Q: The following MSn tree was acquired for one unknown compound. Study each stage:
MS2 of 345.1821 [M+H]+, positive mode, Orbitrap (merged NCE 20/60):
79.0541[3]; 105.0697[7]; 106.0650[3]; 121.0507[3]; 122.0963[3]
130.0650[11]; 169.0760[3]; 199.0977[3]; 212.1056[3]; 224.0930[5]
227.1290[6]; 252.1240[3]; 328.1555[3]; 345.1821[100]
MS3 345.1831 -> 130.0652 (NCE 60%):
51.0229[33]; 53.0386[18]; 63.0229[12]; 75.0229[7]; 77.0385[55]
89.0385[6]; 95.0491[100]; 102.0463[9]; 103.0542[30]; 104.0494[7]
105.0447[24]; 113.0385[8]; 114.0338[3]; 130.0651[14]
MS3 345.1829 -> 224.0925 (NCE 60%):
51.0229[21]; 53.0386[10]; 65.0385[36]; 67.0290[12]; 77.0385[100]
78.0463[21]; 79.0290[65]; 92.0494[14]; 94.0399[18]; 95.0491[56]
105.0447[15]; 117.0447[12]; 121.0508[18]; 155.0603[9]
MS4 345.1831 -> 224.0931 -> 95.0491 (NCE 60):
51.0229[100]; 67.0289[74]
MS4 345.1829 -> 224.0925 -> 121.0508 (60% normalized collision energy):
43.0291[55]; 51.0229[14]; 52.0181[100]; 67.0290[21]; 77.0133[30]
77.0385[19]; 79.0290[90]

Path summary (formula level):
C20H21N6+ -(C8H11N)-> C12H10N5+
Formula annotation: C20H20N6. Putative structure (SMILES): Cc1ccc(Nc2nc(Nc3ccccc3)nc3c2cnn3C)c(C)c1.
